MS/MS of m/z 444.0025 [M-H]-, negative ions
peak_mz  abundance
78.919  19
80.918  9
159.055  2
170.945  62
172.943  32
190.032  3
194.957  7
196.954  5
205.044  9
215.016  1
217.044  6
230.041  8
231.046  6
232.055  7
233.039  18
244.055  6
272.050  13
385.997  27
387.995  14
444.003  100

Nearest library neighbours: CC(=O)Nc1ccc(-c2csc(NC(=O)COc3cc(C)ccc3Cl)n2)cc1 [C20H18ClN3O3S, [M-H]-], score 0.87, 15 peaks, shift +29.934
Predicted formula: C19H16BrN3O3S
Fragment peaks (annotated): 385.997 C17H13BrN3OS-; 170.945 C6H4BrO-; 78.919 Br-
Diagnostic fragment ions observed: 78.919 = bromide
Anyone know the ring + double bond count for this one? 13
Write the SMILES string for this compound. CC(=O)Nc1ccc(-c2csc(NC(=O)COc3ccc(Br)cc3)n2)cc1
Instrument: Bruker timsTOF Pro 2
Collision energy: 20/40/60 eV combined
Collision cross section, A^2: 208.8
